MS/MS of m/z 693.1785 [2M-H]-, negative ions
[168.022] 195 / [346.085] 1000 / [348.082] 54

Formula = C18H18ClNO4
Fragments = 346.085 C18H17ClNO4-; 168.022 C8H7ClNO-
Smiles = Cc1cc(Cl)ccc1C(=O)NC(CC(=O)O)c1cccc(OC)c1
Instrument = Bruker timsTOF Pro 2
Collision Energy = 40 eV
Ccs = 244.1
